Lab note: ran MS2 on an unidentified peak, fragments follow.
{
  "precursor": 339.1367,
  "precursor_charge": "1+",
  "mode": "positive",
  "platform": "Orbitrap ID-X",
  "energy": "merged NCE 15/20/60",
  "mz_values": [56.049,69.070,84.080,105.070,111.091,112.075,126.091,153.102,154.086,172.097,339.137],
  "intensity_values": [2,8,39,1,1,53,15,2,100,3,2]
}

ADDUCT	[M+H]+
FORMULA	C16H22N2O4S
SMILES	CC(=O)N1CCCC(C(=O)NS(=O)(=O)c2ccc(C)c(C)c2)C1
